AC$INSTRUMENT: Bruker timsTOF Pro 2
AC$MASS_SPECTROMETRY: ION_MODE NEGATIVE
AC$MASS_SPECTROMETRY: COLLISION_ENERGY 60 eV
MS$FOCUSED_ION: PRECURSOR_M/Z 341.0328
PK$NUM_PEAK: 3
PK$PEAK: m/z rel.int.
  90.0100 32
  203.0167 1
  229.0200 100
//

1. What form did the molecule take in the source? [M-H]-
2. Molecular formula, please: C13H9F3N4O2S
3. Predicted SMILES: Cc1csc2nc(-c3cnc(OCC(F)(F)F)cn3)[nH]c(=O)c12
4. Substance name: 5-methyl-2-[5-(2,2,2-trifluoroethoxy)pyrazin-2-yl]-3H,4H-thieno[2,3-d]pyrimidin-4-one
